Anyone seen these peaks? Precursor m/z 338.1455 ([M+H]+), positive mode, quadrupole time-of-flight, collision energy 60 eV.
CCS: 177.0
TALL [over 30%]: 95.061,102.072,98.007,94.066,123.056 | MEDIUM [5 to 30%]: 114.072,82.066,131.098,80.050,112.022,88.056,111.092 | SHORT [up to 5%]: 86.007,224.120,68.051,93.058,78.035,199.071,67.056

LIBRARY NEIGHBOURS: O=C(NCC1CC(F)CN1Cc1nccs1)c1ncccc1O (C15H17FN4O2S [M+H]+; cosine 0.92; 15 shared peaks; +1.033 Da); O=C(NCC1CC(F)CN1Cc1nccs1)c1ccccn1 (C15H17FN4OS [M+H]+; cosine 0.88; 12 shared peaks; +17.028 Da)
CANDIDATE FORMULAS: C15H26ClFNO2P (+2.5 ppm), C15H20FN5OS (+2.9 ppm), C9H22F3N5O3S (-3.9 ppm), C18H19N5S (+6.2 ppm), C16H21FN3O2P (+8.0 ppm); 45 CHNOPSFCl formulas within 10 ppm
FORMULA: C15H20FN5OS
FRAGMENTS: 131.098 C6H12FN2+, 123.056 C6H7N2O+, 114.072 C6H9FN+, 102.072 C5H9FN+, 95.061 C5H7N2+, 94.066 C6H8N+, 88.056 C4H7FN+, 82.066 C5H8N+
SMILES: Cc1cc(CC(=O)NCC2CC(F)CN2Cc2nccs2)n[nH]1
NAME: N-{[(2S,4S)-4-fluoro-1-[(1,3-thiazol-2-yl)methyl]pyrrolidin-2-yl]methyl}-2-(5-methyl-1H-pyrazol-3-yl)acetamide
